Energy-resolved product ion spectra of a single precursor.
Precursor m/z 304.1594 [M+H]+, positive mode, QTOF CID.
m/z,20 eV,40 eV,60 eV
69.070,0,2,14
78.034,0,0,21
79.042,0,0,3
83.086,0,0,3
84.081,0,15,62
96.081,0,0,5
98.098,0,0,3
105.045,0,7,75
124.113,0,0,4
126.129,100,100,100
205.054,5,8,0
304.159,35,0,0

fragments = 126.129 C8H16N+, 84.081 C5H10N+, 78.034 C5H4N+, 69.070 C5H9+
formula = C15H21N5S
smiles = CC1CCN(CCSc2n[nH]c(-c3ccccn3)n2)CC1
name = 2-(3-{[2-(4-methylpiperidin-1-yl)ethyl]sulfanyl}-1H-1,2,4-triazol-5-yl)pyridine
